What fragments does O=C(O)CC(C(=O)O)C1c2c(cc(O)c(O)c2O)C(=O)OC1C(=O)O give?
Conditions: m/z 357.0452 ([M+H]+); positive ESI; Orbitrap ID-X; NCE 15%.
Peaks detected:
**INTENSE [over 30%]** 293.0295, 339.0346, 275.0193, 321.0245
**MODERATE [5 to 30%]** 247.0233, 265.0334
